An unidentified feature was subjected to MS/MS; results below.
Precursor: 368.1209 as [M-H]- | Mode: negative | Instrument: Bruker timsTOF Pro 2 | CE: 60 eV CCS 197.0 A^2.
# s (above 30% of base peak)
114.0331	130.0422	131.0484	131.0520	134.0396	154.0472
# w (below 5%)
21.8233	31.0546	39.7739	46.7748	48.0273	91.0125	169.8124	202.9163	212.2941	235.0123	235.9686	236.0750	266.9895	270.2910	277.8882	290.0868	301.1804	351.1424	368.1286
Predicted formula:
C17H18F3N3O3
Structure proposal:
O=C(NCC(F)(F)c1cccc(F)c1)Nc1cc(C2CCOCC2)on1
Name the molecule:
1-[2,2-difluoro-2-(3-fluorophenyl)ethyl]-3-[5-(oxan-4-yl)-1,2-oxazol-3-yl]urea
